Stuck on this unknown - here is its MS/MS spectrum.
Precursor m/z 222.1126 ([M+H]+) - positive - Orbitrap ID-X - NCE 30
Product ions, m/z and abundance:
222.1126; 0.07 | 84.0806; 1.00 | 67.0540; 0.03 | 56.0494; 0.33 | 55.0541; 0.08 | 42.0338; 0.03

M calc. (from [M+H]+): 222.1126 - 1.0073 = 221.1053 Da
Even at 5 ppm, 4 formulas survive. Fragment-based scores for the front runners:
C12H15NO3 +0.6 ppm, 100%
C10H17F2NS +1.6 ppm, 100%
C7H16ClN5O +4.5 ppm, 100%
C9H16FNO4 -4.6 ppm, 100%
Tie-break: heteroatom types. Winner C12H15NO3 (+0.6 ppm, RDBE 6); runner-up C10H17F2NS needs more element kinds.
Assign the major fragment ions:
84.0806 C5H10N+, loss of C7H6O3; tetrahydropyridinium (piperidine type)
67.0540 C5H7+, loss of C7H9NO3
56.0494 C3H6N+, loss of C9H10O3
55.0541 C4H7+, loss of C8H9NO3
42.0338 C2H4N+, loss of C10H12O3
The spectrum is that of 4-(4-piperidinyloxy)benzoic acid, C12H15NO3, SMILES O=C(O)c1ccc(OC2CCNCC2)cc1.
